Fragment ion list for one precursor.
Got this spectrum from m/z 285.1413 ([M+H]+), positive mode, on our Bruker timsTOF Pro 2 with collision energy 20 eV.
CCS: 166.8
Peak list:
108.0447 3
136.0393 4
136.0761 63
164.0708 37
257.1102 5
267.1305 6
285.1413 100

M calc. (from [M+H]+): 285.1413 - 1.0073 = 284.1340 Da
Searched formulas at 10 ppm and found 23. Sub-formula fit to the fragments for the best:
C14H18F2N2O2 +1.4 ppm, 100%
C9H16N8O3 -1.8 ppm, 91%
C9H19ClF2N6 +4.4 ppm, 56%
C17H17FN2O +5.4 ppm, 56%
C14H21FN2OS -6.5 ppm, 56%
C14H18F2N2O2 explains the most fragment signal, so it is taken as the formula (+1.4 ppm, 6 rings plus double bonds).
Annotated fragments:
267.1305 C14H17F2N2O+, loss of water (H2O)
257.1102 C12H15F2N2O2+, loss of ethylene (C2H4)
164.0708 C9H10NO2+, loss of C5H9F2N
136.0761 C8H10NO+, loss of C6H9F2NO
136.0393 C7H6NO2+, loss of C7H13F2N
Fragment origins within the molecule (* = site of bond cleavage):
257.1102 *Oc1cccc(CC(=O)NC2CCCC2(F)F)n1
164.0708 *C(=O)Cc1cccc(OCC)n1
136.0761 *Cc1cccc(OCC)n1
136.0393 *Oc1cccc(CC(*)=O)n1
Taken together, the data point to CCOc1cccc(CC(=O)NC2CCCC2(F)F)n1 (C14H18F2N2O2).
